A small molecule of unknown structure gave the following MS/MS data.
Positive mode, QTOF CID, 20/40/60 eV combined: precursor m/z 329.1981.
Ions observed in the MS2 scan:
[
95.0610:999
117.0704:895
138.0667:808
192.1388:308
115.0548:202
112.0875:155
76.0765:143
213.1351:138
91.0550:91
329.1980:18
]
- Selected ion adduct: [M+H]+
- List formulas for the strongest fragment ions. 213.1351 C9H17N4O2+, 192.1388 C12H18NO+, 138.0667 C6H8N3O+, 117.0704 C9H9+, 115.0548 C9H7+, 112.0875 C5H10N3+, 95.0610 C5H7N2+, 76.0765 C3H10NO+
- What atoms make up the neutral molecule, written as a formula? C18H24N4O2
- Ring/double-bond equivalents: 9
- Name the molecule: 1-(2,3-dihydro-1H-inden-1-yl)-1-(3-hydroxypropyl)-3-[(1-methyl-1H-imidazol-2-yl)methyl]urea
- SMILES: Cn1ccnc1CNC(=O)N(CCCO)C1CCc2ccccc21
